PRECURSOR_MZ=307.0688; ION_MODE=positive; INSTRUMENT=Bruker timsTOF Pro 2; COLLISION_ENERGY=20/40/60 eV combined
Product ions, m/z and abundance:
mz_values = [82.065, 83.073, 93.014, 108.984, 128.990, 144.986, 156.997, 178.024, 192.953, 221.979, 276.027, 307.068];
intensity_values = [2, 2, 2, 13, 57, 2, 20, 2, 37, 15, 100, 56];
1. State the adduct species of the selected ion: [M+H]+
2. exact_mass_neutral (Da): 306.0605
3. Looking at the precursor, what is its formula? C12H17ClFN2O2S+
4. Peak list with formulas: 276.027 C11H12ClFNO2S+, 192.953 C6H3ClFO2S+, 128.990 C6H3ClF+
5. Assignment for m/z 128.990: C6H3ClF+
6. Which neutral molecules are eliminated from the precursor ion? CH5N (methylamine) to 276.027
7. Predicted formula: C12H16ClFN2O2S
8. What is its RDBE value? 5
9. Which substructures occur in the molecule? secondary amine, sulfonamide, benzene ring, piperidine, aryl fluoride, aryl chloride
10. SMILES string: CNC1CCCN(S(=O)(=O)c2cccc(Cl)c2F)C1
11. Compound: 1-(3-chloro-2-fluorobenzenesulfonyl)-N-methylpiperidin-3-amine
